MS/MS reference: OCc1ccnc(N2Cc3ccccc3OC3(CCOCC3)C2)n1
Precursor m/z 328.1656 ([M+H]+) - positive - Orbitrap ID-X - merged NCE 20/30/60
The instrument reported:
strong (>30%): 222.124 [C11H16N3O2+] 328.166 [C18H22N3O3+]
medium (5-30%): 97.065 [C6H9O+] 107.049 [C7H7O+] 126.066 [C5H8N3O+] 67.054 [C5H7+] 79.054 [C6H7+] 69.070 [C5H9+] 108.056 [C5H6N3+] 81.045 [C4H5N2+]
weak (<5%): 138.066 [C6H8N3O+] 95.049 [C6H7O+] 204.113 [C11H14N3O+] 43.018 [C2H3O+] 192.113 [C10H14N3O+] 83.060 [C4H7N2+]
